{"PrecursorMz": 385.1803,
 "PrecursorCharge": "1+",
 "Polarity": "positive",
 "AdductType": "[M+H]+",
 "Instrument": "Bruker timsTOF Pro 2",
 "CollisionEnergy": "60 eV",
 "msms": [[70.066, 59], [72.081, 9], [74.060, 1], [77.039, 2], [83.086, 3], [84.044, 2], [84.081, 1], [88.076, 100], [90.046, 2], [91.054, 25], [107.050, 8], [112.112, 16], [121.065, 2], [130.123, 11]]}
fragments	130.123 C7H16NO+; 112.112 C7H14N+; 91.054 C7H7+; 88.076 C4H10NO+; 72.081 C4H10N+; 70.066 C4H8N+
formula	C18H28N2O5S
rdbe	6
groups	methoxy; urea; benzene ring
smiles	COCCS(=O)(=O)c1ccc(CNC(=O)N2CCC(C)OC(C)C2)cc1
name	rac-(2R,7S)-N-{[4-(2-methoxyethanesulfonyl)phenyl]methyl}-2,7-dimethyl-1,4-oxazepane-4-carboxamide
